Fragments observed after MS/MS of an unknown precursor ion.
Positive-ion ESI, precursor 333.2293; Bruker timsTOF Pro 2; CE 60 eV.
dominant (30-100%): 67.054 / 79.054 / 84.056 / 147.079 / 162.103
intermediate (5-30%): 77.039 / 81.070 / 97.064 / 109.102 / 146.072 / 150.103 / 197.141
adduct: [M+H]+
neutral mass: 332.2212
precursor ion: C18H29N4O2+
fragments: 162.103 C9H12N3+; 146.072 C8H8N3+; 84.056 C3H6N3+; 79.054 C6H7+; 67.054 C5H7+
formula: C18H28N4O2
rdbe: 7
groups: amide, alcohol
smiles: Cn1cnnc1C1CC(O)C(CNC(=O)C2CCC3(CC2)CC3)C1
